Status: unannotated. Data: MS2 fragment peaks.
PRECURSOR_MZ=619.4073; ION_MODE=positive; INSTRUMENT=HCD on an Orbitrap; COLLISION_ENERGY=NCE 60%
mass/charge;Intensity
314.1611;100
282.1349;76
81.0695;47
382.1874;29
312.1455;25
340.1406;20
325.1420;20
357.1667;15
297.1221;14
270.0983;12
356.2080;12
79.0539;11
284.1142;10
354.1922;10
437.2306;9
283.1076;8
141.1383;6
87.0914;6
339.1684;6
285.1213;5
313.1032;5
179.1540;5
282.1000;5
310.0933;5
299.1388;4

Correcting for [M+H]+, the parent compound comes out at 619.4073 - 1.0073 = 618.4000 Da.
The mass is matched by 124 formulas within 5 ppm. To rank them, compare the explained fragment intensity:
C34H50N8O3 -0.9 ppm, 100%
C36H53F3N2O3 -1.3 ppm, 94%
C34H58N4O2S2 -0.2 ppm, 87%
C30H55FN4O8 -0.6 ppm, 87%
We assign C34H50N8O3, which fits the MS/MS peaks best (-0.9 ppm; RDBE = 14).
Breaking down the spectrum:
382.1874 C20H24N5O3+, loss of C14H27N3
357.1667 C17H21N6O3+, loss of C17H30N2
356.2080 C19H26N5O2+, loss of C15H25N3O
340.1406 C17H18N5O3+, loss of C17H33N3
314.1611 C16H20N5O2+, loss of C18H31N3O
312.1455 C16H18N5O2+, loss of C18H33N3O
282.1349 C15H16N5O+, loss of C19H35N3O2
270.0983 C13H12N5O2+, loss of C21H39N3O
81.0695 C6H9+, loss of C28H42N8O3
Fragment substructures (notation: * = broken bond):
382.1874 *C(=O)c1ccc(Nc2ncc3c(n2)N(C(C)C)C(CC)C(=O)N3C)c(OC)c1
357.1667 *NC(=O)c1ccc(Nc2ncc3c(n2)N(*)C(CC)C(=O)N3C)c(OC)c1
356.2080 *c1ccc(Nc2ncc3c(n2)N(C(C)C)C(CC)C(=O)N3C)c(OC)c1
340.1406 *C(=O)c1ccc(Nc2ncc3c(n2)N(*)C(CC)C(=O)N3C)c(OC)c1
Is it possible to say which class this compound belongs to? Organoheterocyclic compounds > Pteridines and derivatives
Everything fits Volasertib, C34H50N8O3, SMILES CCC1C(=O)N(C)c2cnc(Nc3ccc(C(=O)NC4CCC(N5CCN(CC6CC6)CC5)CC4)cc3OC)nc2N1C(C)C.
